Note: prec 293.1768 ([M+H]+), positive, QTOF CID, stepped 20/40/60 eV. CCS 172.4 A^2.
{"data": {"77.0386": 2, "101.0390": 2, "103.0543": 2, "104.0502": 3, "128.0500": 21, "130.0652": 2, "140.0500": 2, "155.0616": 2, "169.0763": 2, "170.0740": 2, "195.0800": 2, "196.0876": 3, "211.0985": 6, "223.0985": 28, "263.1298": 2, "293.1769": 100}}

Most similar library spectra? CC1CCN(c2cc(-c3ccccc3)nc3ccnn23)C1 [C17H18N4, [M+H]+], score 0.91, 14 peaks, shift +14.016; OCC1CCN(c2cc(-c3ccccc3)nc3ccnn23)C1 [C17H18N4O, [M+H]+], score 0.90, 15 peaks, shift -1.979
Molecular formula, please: C18H20N4
Top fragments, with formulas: 223.0985 C13H11N4+; 211.0985 C12H11N4+; 196.0876 C12H10N3+
Structure, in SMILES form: n1ccc2nc(-c3ccccc3)cc(N3CCC(CC)C3)n12
